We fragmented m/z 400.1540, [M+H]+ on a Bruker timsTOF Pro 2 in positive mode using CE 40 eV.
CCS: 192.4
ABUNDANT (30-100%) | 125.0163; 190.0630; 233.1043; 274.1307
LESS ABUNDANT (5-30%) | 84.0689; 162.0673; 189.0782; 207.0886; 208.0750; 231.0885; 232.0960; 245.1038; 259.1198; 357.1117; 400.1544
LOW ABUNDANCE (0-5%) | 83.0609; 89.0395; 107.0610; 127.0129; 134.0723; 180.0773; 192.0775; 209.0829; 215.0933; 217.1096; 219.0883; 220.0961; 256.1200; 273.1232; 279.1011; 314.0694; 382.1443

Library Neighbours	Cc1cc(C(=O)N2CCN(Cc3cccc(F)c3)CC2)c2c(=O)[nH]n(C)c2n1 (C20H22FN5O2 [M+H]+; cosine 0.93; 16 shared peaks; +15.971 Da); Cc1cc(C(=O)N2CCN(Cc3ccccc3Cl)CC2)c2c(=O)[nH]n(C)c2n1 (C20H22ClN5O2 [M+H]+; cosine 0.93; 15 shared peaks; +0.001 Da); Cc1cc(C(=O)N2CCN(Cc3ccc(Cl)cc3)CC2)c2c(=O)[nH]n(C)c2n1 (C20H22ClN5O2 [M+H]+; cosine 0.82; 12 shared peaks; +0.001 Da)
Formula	C20H22ClN5O2
Diagnostic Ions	125.0163 = chlorobenzyl
Smiles	Cc1cc(C(=O)N2CCN(Cc3cccc(Cl)c3)CC2)c2c(=O)[nH]n(C)c2n1
